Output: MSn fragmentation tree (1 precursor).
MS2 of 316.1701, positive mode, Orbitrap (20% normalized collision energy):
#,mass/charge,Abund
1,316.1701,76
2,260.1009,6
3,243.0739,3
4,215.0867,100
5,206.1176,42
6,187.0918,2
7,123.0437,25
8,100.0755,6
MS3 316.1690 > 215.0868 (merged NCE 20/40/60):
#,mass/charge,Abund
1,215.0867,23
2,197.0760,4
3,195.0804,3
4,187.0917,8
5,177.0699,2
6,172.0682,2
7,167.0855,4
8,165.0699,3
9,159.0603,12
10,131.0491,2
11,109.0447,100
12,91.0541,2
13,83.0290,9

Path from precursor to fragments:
C19H23FNO2+ -(C5H11NO)-> C14H12FO+
{"adduct": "[M+H]+", "formula": "C19H22FNO2", "smiles": "Fc1ccccc1COc1cccc(CNCC2CCCO2)c1"}
